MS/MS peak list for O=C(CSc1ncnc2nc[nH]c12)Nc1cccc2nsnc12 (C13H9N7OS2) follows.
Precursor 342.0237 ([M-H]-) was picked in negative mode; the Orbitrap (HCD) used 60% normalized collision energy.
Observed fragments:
72.9747(0.032) 117.0197(0.559) 118.0400(0.056) 119.0353(1.000) 123.0014(0.050) 150.0119(0.358) 163.0070(0.182) 191.0017(0.242)
